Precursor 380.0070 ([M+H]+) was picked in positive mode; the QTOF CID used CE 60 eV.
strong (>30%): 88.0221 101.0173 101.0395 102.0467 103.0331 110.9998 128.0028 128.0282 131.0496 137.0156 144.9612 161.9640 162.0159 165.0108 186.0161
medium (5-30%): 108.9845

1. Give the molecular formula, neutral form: C13H15Cl2N3O2S2
2. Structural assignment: CCNc1nnc(SCC(O)COc2cc(Cl)ccc2Cl)s1
